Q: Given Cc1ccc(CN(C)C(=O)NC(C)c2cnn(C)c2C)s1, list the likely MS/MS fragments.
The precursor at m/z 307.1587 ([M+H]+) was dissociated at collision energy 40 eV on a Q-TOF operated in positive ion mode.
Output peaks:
123.092	100
97.077	31
166.098	28
111.027	27
82.066	2
Ion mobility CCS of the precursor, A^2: 174.3
